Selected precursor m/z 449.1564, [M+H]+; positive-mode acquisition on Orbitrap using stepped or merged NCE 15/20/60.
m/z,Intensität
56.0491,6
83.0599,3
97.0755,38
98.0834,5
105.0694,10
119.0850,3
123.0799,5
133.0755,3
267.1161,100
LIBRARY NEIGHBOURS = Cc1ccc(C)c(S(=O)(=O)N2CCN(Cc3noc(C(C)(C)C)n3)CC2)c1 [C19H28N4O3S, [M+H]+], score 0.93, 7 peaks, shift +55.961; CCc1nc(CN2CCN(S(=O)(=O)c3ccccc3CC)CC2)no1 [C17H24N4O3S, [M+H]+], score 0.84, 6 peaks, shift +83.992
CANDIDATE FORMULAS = C20H22F2N6O2S (-0.4 ppm), C20H30FO6PS (+1.4 ppm), C22H26ClFN4OS (-1.9 ppm), C22H32Cl2FO2P (-2.2 ppm); 131 CHNOPSFCl formulas within 5 ppm
FORMULA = C20H22F2N6O2S
PRECURSOR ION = C20H23F2N6O2S+
FRAGMENTS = 267.1161 C13H19N2O2S+; 105.0694 C8H9+; 98.0834 C5H10N2+; 97.0755 C5H9N2+; 56.0491 C3H6N+
SMILES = Cc1ccc(S(=O)(=O)N2CCN(Cc3nnnn3-c3ccc(F)c(F)c3)CC2)c(C)c1
